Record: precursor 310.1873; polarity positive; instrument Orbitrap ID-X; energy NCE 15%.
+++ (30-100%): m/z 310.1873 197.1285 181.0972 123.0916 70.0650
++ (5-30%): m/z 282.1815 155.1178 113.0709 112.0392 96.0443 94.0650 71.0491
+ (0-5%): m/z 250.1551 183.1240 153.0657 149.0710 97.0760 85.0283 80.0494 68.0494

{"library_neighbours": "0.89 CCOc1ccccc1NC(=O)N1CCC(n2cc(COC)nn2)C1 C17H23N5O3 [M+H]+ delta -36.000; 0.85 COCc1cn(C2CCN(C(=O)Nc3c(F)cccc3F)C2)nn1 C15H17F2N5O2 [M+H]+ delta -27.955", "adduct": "[M+H]+", "formula": "C14H23N5O3", "fragments": "197.1285 C10H17N2O2+, 181.0972 C9H13N2O2+, 155.1178 C8H15N2O+, 123.0916 C7H11N2+, 113.0709 C5H9N2O+, 96.0443 C5H6NO+, 71.0491 C4H7O+, 70.0650 C4H8N+", "diagnostic_ions": "70.0650 = pyrrolinium (proline/pyrrolidine immonium)", "smiles": "COCc1cn(C2CCN(C(=O)NC3CCOCC3)C2)nn1"}
